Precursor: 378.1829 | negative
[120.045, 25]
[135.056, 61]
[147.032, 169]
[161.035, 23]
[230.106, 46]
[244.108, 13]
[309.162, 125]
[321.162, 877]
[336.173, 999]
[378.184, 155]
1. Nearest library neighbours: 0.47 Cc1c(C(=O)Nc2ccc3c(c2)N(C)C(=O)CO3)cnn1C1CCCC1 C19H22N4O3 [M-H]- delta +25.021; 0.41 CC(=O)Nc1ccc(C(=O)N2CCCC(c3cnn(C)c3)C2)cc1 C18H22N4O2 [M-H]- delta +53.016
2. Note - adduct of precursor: [M-H]-
3. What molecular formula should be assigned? C22H25N3O3
4. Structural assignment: CN1C(=O)COc2ccc(NC(=O)C3CCN(Cc4ccccc4)CC3)cc21
5. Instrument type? Bruker timsTOF Pro 2
6. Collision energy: 40 eV
7. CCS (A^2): 215.0
